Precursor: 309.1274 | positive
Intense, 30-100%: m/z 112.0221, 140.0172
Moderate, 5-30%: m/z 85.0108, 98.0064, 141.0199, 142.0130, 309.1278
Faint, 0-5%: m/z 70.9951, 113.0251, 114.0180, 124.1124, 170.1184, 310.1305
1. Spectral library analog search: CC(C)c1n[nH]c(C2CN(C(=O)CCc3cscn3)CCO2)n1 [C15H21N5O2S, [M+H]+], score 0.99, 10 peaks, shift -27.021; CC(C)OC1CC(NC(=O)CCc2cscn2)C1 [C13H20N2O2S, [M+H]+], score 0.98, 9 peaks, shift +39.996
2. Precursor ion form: [M+H]+
3. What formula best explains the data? C15H20N2O3S
4. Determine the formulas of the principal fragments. 140.0172 C6H6NOS+; 112.0221 C5H6NS+; 98.0064 C4H4NS+
5. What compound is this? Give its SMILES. O=C(O)C1CC2CCCCC2N1C(=O)CCc1cscn1
6. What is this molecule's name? 1-[3-(1,3-thiazol-4-yl)propanoyl]-octahydro-1H-indole-2-carboxylic acid
7. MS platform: Bruker timsTOF Pro 2
8. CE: stepped 20/40/60 eV
9. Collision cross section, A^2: 170.2
